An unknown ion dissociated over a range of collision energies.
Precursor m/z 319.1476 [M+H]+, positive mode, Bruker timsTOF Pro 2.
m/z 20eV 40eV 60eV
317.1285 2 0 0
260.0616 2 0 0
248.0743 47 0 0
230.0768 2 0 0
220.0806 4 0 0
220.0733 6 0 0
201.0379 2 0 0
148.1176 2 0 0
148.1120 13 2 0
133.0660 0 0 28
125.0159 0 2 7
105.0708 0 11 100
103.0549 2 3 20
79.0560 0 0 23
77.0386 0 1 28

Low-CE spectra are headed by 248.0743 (C13H14NO2S+); high-CE spectra are headed by 105.0708 (C8H9+).
Annotate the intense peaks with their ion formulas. 248.0743 C13H14NO2S+, 148.1120 C10H14N+, 133.0660 C9H9O+, 105.0708 C8H9+, 103.0549 C8H7+, 77.0386 C6H5+. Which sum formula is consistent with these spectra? C17H22N2O2S. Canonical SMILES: Cc1ccc(C(=O)N2CSCC2C(=O)N2CCCC2)cc1C.
